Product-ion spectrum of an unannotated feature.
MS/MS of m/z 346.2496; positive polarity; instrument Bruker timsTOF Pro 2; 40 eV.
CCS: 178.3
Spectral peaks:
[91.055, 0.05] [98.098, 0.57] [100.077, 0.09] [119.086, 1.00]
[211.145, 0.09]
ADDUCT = [M+H]+
NEUTRAL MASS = 345.2416
FRAGMENTS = 211.145 C11H19N2O2+; 119.086 C9H11+; 100.077 C5H10NO+; 98.098 C6H12N+; 91.055 C7H7+
DIAGNOSTIC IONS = 100.077 = methylene-morpholinium, 91.055 = benzyl/tropylium
FORMULA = C20H31N3O2
GROUPS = tertiary amine; urea; benzene ring; piperidine; morpholine
SMILES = Cc1ccc(CNC(=O)N2CCC(CN3CCOCC3)CC2)c(C)c1
